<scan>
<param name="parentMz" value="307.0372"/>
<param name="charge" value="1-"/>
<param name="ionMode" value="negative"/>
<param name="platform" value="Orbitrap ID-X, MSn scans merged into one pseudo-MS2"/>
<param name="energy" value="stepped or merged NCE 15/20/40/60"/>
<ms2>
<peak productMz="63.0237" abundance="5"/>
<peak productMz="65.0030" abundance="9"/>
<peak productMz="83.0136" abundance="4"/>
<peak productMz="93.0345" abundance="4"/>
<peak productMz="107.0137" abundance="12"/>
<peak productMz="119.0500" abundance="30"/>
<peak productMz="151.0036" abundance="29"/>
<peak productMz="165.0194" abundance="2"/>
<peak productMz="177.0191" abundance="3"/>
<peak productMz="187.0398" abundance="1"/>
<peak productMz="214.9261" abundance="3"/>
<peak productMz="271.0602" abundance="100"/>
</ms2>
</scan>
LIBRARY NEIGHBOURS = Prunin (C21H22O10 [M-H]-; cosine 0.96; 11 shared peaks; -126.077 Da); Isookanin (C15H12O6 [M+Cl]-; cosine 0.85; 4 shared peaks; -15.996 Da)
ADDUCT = [M+Cl]-
CANDIDATE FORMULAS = C15H12O5 (-2.5 ppm), C16H13FOS (+2.5 ppm), C11H8F4N4 (-2.6 ppm), C9H21O3PS2 (+3.0 ppm), C8H9FN6O4 (+3.2 ppm); 17 CHNOPSFCl formulas within 5 ppm
FORMULA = C15H12O5
FRAGMENTS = 271.0602 C15H11O5-, 151.0036 C7H3O4-, 119.0500 C8H7O-
CLASS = Flavonoids / Flavans
SMILES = O=C1CC(c2ccc(O)cc2)Oc2cc(O)cc(O)c21
NAME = naringenin
